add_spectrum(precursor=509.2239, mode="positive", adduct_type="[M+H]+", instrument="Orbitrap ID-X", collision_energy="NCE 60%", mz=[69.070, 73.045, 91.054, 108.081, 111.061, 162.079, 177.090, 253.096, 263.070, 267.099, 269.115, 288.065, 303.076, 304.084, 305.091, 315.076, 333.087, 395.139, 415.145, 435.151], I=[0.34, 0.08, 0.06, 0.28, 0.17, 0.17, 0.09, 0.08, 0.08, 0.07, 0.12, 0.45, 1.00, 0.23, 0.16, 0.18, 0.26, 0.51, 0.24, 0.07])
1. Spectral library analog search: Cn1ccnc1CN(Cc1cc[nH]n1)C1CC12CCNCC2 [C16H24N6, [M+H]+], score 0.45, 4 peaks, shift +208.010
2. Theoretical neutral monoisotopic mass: 508.2165
3. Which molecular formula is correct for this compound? C24H31ClF2N6O2
4. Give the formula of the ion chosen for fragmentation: C24H32ClF2N6O2+
5. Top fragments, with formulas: 395.139 C20H20ClN6O+; 303.076 C13H12ClN6O+; 288.065 C13H11ClN5O+; 108.081 C7H10N+; 69.070 C5H9+
6. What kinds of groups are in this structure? alcohol; aniline nitrogen; benzene ring; piperidine; imidazole; pyrimidine; aryl chloride
7. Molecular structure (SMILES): C1(C)CN(c2ncc(Cl)c(Nc3ccc4c(c3)n(CCC(C)(C)O)c(=O)n4C)n2)CC(C)C1(F)F
